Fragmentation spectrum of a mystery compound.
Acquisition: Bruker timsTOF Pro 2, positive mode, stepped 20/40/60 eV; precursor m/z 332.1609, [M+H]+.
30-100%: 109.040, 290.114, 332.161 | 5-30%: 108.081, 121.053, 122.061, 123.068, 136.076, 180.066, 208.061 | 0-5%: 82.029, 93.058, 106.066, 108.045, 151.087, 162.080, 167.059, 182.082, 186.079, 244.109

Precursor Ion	C17H22N3O4+
Formula	C17H21N3O4
Groups	carboxylic acid, amide, benzene ring, pyrazole
Smiles	Cc1nn(C(C)C)cc1C(=O)N(C)c1ccc(OCC(=O)O)cc1
Name	2-{4-[N-methyl-3-methyl-1-(propan-2-yl)-1H-pyrazole-4-amido]phenoxy}acetic acid
